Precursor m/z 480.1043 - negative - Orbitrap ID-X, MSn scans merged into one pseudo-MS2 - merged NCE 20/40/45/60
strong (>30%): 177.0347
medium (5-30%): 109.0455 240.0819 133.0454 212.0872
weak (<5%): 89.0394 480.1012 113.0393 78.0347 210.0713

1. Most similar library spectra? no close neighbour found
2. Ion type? [M-H]-
3. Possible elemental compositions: C16H22ClF2N7O4S (+1.1 ppm), C24H20FN3O5S (+1.7 ppm), C17H25Cl2N5O7 (-3.2 ppm); 187 CHNOPSFCl formulas within 5 ppm
4. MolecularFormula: C24H20FN3O5S
5. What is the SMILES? CCOC(=O)c1sc(N2C(=O)C(=O)C(=C(O)c3ccc(C)c(F)c3)C2c2cccnc2)nc1C
